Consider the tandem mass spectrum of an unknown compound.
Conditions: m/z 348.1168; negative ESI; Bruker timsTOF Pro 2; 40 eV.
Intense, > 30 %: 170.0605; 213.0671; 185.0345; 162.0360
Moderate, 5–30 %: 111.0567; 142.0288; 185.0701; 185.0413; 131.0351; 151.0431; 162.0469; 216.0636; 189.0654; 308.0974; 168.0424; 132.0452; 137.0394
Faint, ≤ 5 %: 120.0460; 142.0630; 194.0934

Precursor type [M-H]-; M(neutral) = 348.1168 + 1.0073 = 349.1241 Da.
Mass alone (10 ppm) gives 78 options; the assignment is C17H17F2N3O3, error +0.8 ppm, RDBE 10.
Fragment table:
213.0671 C12H9N2O2-, loss of C5H7F2NO
170.0605 C11H8NO-, loss of C6H8F2N2O2
162.0360 C9H5FNO-, loss of C8H11FN2O2
142.0288 C9H4NO-, loss of C8H12F2N2O2
111.0567 C5H7N2O-, loss of C12H9F2NO2
So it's NC(=O)C1CC(F)CN1C(=O)CCc1ncc(-c2ccccc2F)o1, which fits C17H17F2N3O3.
